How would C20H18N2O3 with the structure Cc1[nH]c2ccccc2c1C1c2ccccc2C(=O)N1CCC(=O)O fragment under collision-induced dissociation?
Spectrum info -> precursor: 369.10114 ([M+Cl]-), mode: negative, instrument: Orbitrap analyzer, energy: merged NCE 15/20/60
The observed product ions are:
{333.12405, 1.00} C20H17N2O3-
{261.10172, 0.12}
{130.06538, 0.88}
{44.99766, 0.08} CHO2-
